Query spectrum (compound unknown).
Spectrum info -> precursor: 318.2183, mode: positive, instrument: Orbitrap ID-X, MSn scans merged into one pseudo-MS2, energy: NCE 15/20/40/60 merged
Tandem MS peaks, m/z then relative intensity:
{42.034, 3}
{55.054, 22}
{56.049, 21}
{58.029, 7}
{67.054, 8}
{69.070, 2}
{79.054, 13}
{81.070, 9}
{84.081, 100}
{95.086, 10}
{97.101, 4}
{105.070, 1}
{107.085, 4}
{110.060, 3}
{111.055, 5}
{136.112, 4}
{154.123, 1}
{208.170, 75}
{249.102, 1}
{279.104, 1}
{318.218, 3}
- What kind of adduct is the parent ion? [M+H]+
- Elemental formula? C18H27N3O2
- Structure, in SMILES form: Cc1ccc(OC2CCN(C(=O)CCC3CCCC3)CC2)nn1
